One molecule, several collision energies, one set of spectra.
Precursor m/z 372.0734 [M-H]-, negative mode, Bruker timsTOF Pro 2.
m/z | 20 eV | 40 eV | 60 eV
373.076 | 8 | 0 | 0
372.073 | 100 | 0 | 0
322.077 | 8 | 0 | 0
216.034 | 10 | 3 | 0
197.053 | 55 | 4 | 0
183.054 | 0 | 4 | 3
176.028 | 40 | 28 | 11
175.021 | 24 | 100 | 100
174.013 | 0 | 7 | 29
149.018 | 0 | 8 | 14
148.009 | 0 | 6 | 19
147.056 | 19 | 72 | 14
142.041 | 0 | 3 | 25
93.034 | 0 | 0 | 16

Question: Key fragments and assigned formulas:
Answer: 93.034 C6H5O-
Question: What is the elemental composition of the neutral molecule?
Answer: C17H13F2N5OS
Question: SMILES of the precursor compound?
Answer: FC(F)Oc1ccccc1CNc1nn2cc(-c3cccnc3)nc2s1
